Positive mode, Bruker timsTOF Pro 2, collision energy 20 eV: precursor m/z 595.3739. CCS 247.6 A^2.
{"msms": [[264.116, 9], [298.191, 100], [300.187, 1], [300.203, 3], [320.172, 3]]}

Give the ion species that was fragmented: [2M+H]+
Formula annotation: C18H23N3O
Deduced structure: CCn1ccc(C(=O)N2CCC(Cc3ccccc3)CC2)n1
